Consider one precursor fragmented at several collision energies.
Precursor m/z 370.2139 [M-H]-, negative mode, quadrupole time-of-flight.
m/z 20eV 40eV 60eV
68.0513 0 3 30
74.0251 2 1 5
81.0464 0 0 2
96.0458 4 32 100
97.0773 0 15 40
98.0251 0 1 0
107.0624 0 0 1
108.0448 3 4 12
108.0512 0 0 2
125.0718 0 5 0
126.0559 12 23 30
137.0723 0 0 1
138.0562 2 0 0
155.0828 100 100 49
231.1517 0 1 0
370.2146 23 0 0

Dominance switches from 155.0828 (C7H11N2O2-) to 96.0458 (C5H6NO-) across the collision energy range.
Empirical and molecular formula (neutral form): C21H29N3O3. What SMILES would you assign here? O=C1COC2(CCN(C(=O)NCC3(Cc4ccccc4)CCCC3)CC2)N1.
